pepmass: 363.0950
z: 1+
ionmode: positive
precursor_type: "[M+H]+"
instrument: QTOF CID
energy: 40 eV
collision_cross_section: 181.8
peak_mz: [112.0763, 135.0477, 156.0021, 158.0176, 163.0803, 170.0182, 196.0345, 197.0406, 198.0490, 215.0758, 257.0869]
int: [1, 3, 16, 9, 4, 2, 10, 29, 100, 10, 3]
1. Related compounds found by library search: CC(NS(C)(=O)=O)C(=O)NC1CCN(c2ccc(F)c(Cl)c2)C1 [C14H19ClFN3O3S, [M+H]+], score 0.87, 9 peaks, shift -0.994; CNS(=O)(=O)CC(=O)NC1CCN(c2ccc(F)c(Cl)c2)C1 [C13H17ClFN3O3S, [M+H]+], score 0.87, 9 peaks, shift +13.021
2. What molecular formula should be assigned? C15H20ClFN2O3S
3. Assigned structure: CC(C)S(=O)(=O)CC(=O)NC1CCN(c2ccc(F)c(Cl)c2)C1
